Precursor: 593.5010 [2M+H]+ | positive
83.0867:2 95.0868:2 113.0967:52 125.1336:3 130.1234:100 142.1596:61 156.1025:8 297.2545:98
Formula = C17H32N2O2
Smiles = CC1CC(C)CC(CNC(=O)NCC2CCOCC2C)C1
Instrument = Bruker timsTOF Pro 2
Collision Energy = 40 eV
Ccs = 260.0
